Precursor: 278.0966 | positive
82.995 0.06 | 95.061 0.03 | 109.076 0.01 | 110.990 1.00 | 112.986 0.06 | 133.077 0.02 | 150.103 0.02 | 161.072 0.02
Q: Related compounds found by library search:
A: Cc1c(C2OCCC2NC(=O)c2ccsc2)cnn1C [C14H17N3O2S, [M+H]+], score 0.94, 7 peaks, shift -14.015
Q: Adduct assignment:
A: [M+H]+
Q: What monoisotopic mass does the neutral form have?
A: 277.0885
Q: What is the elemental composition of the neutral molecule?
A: C13H15N3O2S
Q: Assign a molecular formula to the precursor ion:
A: C13H16N3O2S+
Q: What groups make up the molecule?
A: amide, thiophene, pyrazole
Q: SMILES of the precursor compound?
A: Cn1cc(C2OCCC2NC(=O)c2ccsc2)cn1
Q: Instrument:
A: Bruker timsTOF Pro 2
Q: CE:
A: 40 eV
Q: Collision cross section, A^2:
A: 167.6
